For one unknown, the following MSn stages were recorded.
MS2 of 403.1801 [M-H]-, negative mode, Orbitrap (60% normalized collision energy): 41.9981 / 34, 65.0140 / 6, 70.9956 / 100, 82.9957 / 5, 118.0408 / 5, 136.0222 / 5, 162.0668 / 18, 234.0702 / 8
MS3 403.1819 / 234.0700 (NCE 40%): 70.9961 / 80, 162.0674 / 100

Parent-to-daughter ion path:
C20H27N4O3S-, minus C9H15NO2 gives C11H12N3OS-
{"formula": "C20H28N4O3S", "smiles": "n1c(C)c(C)c(-c2nc(C)c(C(=O)NCC(O)C3CCCCC3)s2)c(=O)n1C"}
